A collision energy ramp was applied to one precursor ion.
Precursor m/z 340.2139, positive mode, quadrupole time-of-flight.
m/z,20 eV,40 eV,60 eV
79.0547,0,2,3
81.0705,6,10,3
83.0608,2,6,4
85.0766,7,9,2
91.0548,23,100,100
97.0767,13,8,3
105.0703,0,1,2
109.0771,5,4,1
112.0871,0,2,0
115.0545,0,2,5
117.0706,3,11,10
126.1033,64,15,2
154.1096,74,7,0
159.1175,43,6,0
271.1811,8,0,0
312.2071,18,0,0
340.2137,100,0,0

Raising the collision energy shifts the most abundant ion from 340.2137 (C19H26N5O+) to 91.0548 (C7H7+).
Note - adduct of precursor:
[M+H]+
What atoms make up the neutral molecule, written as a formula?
C19H25N5O
Putative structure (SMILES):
NC1CN(C(=O)C2CCC(c3ccccc3)CC2)CC1n1ccnn1
